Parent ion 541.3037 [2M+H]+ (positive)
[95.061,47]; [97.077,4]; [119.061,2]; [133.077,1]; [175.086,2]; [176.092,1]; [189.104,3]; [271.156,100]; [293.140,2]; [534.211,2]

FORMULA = C15H18N4O
FRAGMENTS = 271.156 C15H19N4O+; 97.077 C5H9N2+; 95.061 C5H7N2+
SMILES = CC1CN(Cc2ccnn2C)c2ccccc2NC1=O
NAME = 3-methyl-5-[(1-methyl-1H-pyrazol-5-yl)methyl]-2,3,4,5-tetrahydro-1H-1,5-benzodiazepin-2-one
INSTRUMENT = Bruker timsTOF Pro 2
COLLISION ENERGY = stepped 20/40/60 eV
CCS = 224.6
